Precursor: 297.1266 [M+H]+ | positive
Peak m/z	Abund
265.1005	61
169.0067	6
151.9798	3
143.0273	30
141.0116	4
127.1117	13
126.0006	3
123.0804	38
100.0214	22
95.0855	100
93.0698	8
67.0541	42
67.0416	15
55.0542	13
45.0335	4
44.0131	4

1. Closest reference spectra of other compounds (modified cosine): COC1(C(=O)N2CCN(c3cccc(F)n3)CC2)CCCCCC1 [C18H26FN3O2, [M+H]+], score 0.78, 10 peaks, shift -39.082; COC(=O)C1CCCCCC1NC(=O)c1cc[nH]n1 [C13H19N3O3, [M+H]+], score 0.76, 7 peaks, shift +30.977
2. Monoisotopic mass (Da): 296.1195
3. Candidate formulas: C14H20N2O3S (-0.5 ppm), C13H22ClFO4 (+0.9 ppm), C17H16F4 (+1.7 ppm), C22H16O (-2.7 ppm), C16H21ClO3 (+4.7 ppm); 15 CHNOPSFCl formulas within 5 ppm
4. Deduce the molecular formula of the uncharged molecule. C14H20N2O3S
5. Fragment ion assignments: 265.1005 C13H17N2O2S+, 95.0855 C7H11+, 67.0541 C5H7+
6. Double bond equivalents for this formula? 6
7. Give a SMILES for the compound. COC1(C(=O)Nc2csc(C(N)=O)c2)CCCCCC1
8. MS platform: Orbitrap ID-X, MSn scans merged into one pseudo-MS2
9. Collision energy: merged NCE 15/20/40/60
